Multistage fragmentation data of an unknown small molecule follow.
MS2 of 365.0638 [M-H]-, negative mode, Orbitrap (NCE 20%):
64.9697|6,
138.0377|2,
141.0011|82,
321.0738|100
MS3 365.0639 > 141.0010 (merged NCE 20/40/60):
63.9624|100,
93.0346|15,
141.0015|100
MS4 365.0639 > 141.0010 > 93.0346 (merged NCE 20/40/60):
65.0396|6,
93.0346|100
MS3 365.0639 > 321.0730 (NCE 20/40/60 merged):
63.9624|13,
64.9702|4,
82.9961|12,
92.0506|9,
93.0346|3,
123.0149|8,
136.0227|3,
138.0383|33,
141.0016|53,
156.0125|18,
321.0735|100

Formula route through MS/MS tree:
C16H17N2O4S2- -(C10H12N2O2S)-> C6H5O2S- -(OS)-> C6H5O-
C16H17N2O4S2- -(CO2)-> C15H17N2O2S2-
Neutral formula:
C16H18N2O4S2
SMILES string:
O=C(O)c1sccc1CN1CCN(S(=O)(=O)c2ccccc2)CC1
